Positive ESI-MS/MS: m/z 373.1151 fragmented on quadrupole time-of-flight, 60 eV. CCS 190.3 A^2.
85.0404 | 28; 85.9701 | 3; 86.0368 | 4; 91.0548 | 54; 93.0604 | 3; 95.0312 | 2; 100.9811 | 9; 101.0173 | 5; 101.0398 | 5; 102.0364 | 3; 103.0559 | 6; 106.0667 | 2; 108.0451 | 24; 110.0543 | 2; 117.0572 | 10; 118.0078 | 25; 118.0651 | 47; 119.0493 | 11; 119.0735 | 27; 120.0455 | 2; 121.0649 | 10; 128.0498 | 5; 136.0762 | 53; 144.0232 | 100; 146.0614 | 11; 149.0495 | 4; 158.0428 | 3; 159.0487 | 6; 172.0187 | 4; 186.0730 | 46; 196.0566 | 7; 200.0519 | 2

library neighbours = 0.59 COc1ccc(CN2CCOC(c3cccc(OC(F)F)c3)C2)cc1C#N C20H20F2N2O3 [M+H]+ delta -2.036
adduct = [M+H]+
neutral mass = 372.1068
formula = C15H18F2N4O3S
precursor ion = C15H19F2N4O3S+
fragments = 196.0566 C10H8F2NO+; 186.0730 C9H10F2NO+; 136.0762 C8H10NO+; 128.0498 C9H6N+; 118.0651 C8H8N+; 118.0078 C2H4N3OS+; 100.9811 C2HN2OS+; 86.0368 C2H4N3O+
smiles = CCCn1c(O)nnc1SC(C)C(=O)Nc1ccc(OC(F)F)cc1
